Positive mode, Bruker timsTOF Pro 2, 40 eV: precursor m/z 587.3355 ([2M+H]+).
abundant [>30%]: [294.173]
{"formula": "C14H20FN5O"}
